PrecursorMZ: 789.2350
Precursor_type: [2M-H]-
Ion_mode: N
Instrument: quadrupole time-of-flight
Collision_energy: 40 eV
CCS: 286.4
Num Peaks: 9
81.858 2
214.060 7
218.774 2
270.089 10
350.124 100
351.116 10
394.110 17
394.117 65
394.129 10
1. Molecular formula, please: C17H16F3N5O3
2. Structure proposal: C1CN(c2ccc(C(F)(F)F)cn2)CCC1NC(=O)c1cnc(C(=O)O)cn1
